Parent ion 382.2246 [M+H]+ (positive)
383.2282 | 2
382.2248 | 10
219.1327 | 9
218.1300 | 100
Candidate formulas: C21H27N5O2 (+2.2 ppm), C18H31ClF3N3 (+3.8 ppm), C19H26F3N5 (+8.6 ppm), C13H28FN7O5 (+9.8 ppm); 36 CHNOPSFCl formulas within 10 ppm. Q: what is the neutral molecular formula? C21H27N5O2. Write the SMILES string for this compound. O=C(NCC1CCN(c2ccncc2)CC1)N1CCC(Oc2cccnc2)C1. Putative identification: 3-(pyridin-3-yloxy)-N-{[1-(pyridin-4-yl)piperidin-4-yl]methyl}pyrrolidine-1-carboxamide. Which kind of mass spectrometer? Bruker timsTOF Pro 2. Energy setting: 40 eV. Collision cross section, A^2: 185.5.
